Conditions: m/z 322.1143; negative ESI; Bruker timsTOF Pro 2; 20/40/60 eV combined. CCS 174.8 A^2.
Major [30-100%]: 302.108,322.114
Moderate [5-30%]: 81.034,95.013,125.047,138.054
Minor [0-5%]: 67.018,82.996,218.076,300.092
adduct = [M-H]-
neutral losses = FH (hydrogen fluoride) to 302.108
formula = C14H18FN5OS
smiles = CN(CC1CC(F)CN1Cc1cccs1)C(=O)c1nc[nH]n1
